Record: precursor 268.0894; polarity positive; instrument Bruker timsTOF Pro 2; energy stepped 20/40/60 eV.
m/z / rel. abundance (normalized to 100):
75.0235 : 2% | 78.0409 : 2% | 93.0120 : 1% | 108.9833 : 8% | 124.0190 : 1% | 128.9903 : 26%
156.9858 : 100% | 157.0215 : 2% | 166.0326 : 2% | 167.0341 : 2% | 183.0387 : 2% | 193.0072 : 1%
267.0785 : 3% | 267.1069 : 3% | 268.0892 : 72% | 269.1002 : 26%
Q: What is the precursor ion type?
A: [M+H-NH3]+
Q: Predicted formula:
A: C14H18ClFN2O
Q: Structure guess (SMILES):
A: CC(N)C1CCCCN1C(=O)c1ccc(Cl)cc1F
Q: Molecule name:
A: 1-[1-(4-chloro-2-fluorobenzoyl)piperidin-2-yl]ethan-1-amine
